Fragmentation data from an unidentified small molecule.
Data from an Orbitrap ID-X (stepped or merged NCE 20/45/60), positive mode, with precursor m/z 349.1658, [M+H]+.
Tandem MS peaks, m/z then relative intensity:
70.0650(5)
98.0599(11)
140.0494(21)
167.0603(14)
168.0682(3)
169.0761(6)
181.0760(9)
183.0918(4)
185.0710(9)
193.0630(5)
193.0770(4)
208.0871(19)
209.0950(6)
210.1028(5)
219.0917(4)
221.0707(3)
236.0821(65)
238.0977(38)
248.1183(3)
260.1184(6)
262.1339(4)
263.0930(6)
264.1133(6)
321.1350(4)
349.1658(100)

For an [M+H]+ ion, the uncharged species has mass 349.1658 - 1.0073 = 348.1585 Da.
5 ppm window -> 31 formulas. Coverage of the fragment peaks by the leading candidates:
C12H21F5N4O2 +0.2 ppm, 74%
C20H20N4O2 -0.3 ppm, 99%
C11H22FN8O2P -0.6 ppm, 79%
C15H21ClN8 +2.2 ppm, 76%
C13H17FN10O +4.1 ppm, 98%
best_formula=C20H20N4O2 ppm_error=-0.3 rdbe=13
Interpreting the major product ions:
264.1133 C16H14N3O+, loss of C4H7NO
263.0930 C15H11N4O+, loss of C5H10O
238.0977 C14H12N3O+, loss of C6H9NO
236.0821 C14H10N3O+, loss of C6H11NO
210.1028 C13H12N3+, loss of C7H9NO2
208.0871 C13H10N3+, loss of C7H11NO2
193.0630 C12H7N3+, loss of C8H14NO2
98.0599 C5H8NO+, loss of C15H13N3O
70.0650 C4H8N+, loss of C16H13N3O2
Assign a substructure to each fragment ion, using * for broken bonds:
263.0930 *CN(*)C(=O)c1cnc2c(c1)c(C)nn2-c1ccccc1
238.0977 *C(=O)c1cnc2c(c1)c(C)nn2-c1ccccc1
236.0821 *C(=O)c1cnc2c(c1)c(C)nn2-c1ccccc1
210.1028 *c1cnc2c(c1)c(C)nn2-c1ccccc1
Annotation: Cc1nn(-c2ccccc2)c2ncc(C(=O)N3CCOCC34CC4)cc12, C20H20N4O2
